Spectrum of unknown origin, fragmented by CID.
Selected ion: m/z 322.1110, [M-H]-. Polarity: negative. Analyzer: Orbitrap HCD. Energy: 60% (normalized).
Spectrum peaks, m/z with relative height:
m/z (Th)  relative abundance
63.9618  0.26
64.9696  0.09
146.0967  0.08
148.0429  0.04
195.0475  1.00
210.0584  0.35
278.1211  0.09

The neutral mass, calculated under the [M-H]- assumption, is 322.1110 + 1.0073 = 323.1183 Da.
We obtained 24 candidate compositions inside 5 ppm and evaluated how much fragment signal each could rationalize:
C11H22ClN5O2S 0.0 ppm, 95%
C10H22N5O3PS +0.6 ppm, 95%
C9H18FN7O3S +2.1 ppm, 95%
C16H21NO4S -2.6 ppm, 100%
Top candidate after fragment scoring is C16H21NO4S at -2.6 ppm with RDBE 7.
Working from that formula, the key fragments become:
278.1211 C15H20NO2S-, loss of carbon dioxide (CO2)
210.0584 C10H12NO2S-, loss of C6H8O2
195.0475 C10H11O2S-, loss of C6H9NO2
148.0429 C5H10NO2S-, loss of C11H10O2
64.9696 HO2S-, loss of C16H19NO2
63.9618 O2S-, loss of C16H20NO2
The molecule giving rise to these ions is C1CCc2cc(S(=O)(=O)N3CCC(C(=O)O)CC3)ccc2C1 (C16H21NO4S).
